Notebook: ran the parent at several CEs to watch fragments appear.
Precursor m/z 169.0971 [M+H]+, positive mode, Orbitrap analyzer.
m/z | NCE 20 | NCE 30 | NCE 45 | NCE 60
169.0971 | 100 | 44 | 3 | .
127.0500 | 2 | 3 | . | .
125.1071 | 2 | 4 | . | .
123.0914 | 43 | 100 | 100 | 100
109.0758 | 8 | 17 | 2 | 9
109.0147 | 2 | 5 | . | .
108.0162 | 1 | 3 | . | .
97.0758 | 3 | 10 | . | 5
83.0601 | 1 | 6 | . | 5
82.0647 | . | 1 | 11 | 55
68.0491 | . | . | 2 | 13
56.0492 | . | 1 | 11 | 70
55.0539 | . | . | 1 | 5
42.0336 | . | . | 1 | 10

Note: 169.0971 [C8H13N2O2+] is the top peak at low CE, replaced by 123.0914 [C7H11N2+] once the energy is high.
Identify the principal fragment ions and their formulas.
123.0914 C7H11N2+; 109.0758 C6H9N2+
What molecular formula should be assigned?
C8H12N2O2
Proposed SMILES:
Cc1nn(C)c(C)c1CC(=O)O
